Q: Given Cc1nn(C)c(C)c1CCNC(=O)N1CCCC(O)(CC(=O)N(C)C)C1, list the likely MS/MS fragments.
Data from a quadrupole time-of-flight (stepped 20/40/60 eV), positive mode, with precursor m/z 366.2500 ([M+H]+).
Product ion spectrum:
# strong (over 30%)
96.0812 169.1341 187.1449
# medium (5 to 30%)
124.0762 137.1078 140.1074 213.1241 366.2508
# weak (up to 5%)
72.0451 142.0867 180.1140 195.1136
Collision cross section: 178.8
